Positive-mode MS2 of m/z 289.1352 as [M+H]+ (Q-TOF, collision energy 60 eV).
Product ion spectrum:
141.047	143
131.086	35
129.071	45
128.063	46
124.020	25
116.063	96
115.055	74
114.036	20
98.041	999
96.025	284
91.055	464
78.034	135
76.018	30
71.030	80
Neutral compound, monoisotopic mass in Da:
288.1274
What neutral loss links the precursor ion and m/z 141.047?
C10H12O
Give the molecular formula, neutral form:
C16H17FN2O2
What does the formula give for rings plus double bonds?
9
Annotated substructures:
amide, alcohol, benzene ring, pyridine, aryl fluoride
Structural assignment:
c1ccccc1C(CCCO)NC(=O)c1cncc(F)c1
